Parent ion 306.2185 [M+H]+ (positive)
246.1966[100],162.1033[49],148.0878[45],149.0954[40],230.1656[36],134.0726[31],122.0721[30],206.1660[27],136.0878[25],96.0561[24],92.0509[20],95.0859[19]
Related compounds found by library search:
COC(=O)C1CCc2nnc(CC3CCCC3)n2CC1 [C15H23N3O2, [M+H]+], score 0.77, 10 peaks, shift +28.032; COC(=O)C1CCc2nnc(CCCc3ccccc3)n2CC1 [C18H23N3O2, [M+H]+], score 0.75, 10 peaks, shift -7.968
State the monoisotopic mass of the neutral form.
305.2103
Formula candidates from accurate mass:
C10H27N9S (+0.7 ppm), C15H32NO3P (-2.5 ppm), C17H27N3O2 (+2.9 ppm), C16H32ClNO2 (-3.1 ppm), C12H25F2N7 (-8.9 ppm); 9 CHNOPSFCl formulas within 10 ppm
Give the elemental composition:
C17H27N3O2
Identify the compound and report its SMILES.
COC(=O)C1CCc2nnc(CCC3CCCCC3)n2CC1
MS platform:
Bruker timsTOF Pro 2
Which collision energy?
60 eV
CCS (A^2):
180.3
